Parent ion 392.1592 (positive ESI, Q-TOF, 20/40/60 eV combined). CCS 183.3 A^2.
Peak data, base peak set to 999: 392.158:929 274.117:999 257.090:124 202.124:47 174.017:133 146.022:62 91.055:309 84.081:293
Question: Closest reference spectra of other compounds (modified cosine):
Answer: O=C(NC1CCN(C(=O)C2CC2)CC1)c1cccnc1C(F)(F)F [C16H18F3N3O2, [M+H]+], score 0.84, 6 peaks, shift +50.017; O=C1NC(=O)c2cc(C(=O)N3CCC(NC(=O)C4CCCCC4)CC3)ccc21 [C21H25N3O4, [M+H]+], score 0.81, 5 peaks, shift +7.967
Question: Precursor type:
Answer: [M+H]+
Question: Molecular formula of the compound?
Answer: C20H20F3N3O2
Question: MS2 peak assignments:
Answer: 274.117 C12H15F3N3O+; 257.090 C12H12F3N2O+; 174.017 C7H3F3NO+; 146.022 C6H3F3N+; 84.081 C5H10N+
Question: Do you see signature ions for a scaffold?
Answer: 84.081 = tetrahydropyridinium (piperidine type)
Question: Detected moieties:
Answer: amide; benzene ring; pyridine; piperidine; trifluoromethyl
Question: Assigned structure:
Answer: O=C(NC1CCCN(C(=O)Cc2ccccc2)C1)c1cccnc1C(F)(F)F
